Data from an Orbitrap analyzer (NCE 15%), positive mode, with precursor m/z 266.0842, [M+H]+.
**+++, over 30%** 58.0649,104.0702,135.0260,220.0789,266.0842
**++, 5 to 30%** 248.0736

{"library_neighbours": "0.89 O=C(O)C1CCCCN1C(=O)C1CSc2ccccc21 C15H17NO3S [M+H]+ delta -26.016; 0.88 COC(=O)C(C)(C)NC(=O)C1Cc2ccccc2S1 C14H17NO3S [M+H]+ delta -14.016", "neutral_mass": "265.0773", "formula": "C13H15NO3S", "neutral_losses": "H2O (water) to 248.0736; CH2O2 (formic acid (or H2O + CO)) to 220.0789", "groups": "carboxylic acid, amide, thioether, benzene ring", "smiles": "CC(C)(NC(=O)C1CSc2ccccc21)C(=O)O"}
